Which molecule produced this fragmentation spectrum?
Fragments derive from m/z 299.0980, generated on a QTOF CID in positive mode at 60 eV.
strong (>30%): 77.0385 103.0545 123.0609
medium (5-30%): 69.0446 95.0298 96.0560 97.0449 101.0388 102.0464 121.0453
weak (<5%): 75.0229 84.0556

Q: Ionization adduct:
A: [M+H]+
Q: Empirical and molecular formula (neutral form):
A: C12H15FN4O2S
Q: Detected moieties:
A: sulfonamide, benzene ring, aryl fluoride
Q: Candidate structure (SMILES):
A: Cc1cc(S(=O)(=O)NCc2ncn(C)n2)cc(C)c1F
